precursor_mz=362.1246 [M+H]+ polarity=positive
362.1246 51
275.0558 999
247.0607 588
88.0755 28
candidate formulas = C18H19NO7 (+3.2 ppm), C13H26Cl2FN3OS (+4.3 ppm), C19H18ClF2N3 (+4.4 ppm); 41 CHNOPSFCl formulas within 5 ppm
formula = C18H19NO7
fragments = 275.0558 C14H11O6+, 247.0607 C13H11O5+
smiles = COc1cc2c(C)c(CC(=O)N3CCOCC3)c(=O)oc2c(C=O)c1O
instrument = Orbitrap ID-X
collision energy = 15% (normalized)
